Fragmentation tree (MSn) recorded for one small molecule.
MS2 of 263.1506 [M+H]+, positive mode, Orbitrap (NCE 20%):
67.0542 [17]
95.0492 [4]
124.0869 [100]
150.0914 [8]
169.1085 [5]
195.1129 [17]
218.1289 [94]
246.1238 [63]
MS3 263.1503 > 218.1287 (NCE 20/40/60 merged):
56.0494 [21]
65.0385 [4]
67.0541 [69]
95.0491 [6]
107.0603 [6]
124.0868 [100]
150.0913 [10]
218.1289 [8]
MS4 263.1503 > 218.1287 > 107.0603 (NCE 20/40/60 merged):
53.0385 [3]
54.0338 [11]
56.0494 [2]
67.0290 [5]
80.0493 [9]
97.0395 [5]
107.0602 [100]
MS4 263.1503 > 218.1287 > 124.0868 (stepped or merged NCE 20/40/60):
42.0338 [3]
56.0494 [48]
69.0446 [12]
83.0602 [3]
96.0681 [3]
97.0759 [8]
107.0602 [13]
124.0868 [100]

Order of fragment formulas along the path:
C13H19N4O2+ -(CH3NO)-> C12H16N3O+ -(C6H9NO)-> C6H7N2+
C13H19N4O2+ -(CH3NO)-> C12H16N3O+ -(C6H6O)-> C6H10N3+
Q: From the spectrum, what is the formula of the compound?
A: C13H18N4O2
Q: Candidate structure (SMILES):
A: N(C(=O)C1CC=CC1)C(C)(Cn1cccn1)C(N)=O
Q: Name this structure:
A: 2-[(cyclopent-3-en-1-yl)formamido]-2-methyl-3-(1H-pyrazol-1-yl)propanamide
